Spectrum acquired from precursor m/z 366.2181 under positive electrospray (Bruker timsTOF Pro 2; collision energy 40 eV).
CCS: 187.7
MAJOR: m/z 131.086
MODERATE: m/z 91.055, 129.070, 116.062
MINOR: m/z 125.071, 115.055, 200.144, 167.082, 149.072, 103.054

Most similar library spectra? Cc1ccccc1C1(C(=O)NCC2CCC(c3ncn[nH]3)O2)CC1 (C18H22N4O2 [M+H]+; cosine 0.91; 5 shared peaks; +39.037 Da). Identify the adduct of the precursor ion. [M+H]+. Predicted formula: C22H27N3O2. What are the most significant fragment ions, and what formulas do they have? 131.086 C10H11+, 129.070 C10H9+, 91.055 C7H7+. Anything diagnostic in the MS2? 91.055 = benzyl/tropylium. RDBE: 11. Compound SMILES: CC(=O)NCc1cc(OC2CCN(CC(C)=Cc3ccccc3)C2)ccn1.
